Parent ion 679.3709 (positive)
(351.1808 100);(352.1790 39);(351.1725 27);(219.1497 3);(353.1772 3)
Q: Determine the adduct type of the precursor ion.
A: [2M+Na]+
Q: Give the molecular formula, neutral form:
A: C18H24N4O2
Q: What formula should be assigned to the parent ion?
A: C36H48N8NaO4+
Q: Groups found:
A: amide, aniline nitrogen, benzene ring
Q: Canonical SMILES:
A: CCC(C)NC(=O)c1ccc(NCc2nnc(C3CC3)o2)c(C)c1
Q: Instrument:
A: Bruker timsTOF Pro 2
Q: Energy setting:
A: 40 eV
Q: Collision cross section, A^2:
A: 264.2
